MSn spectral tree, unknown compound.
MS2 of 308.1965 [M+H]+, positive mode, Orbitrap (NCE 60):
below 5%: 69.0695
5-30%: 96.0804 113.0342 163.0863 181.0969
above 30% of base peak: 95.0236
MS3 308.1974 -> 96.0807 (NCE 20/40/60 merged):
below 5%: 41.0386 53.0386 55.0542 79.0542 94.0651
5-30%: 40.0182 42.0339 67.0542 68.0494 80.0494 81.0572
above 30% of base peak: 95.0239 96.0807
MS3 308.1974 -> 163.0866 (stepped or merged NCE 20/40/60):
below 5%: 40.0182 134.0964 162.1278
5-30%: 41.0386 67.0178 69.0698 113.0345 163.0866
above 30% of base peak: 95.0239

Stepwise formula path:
C16H26N3O3+ -(C10H16N2O3)-> C6H10N+
C16H26N3O3+ -(C7H15NO2)-> C9H11N2O+
{"formula": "C16H25N3O3", "smiles": "C1CCC(n2ccc(C(=O)N3CCC(O)(COC)CC3)n2)C1", "name": "1-(1-cyclopentyl-1H-pyrazole-3-carbonyl)-4-(methoxymethyl)piperidin-4-ol"}
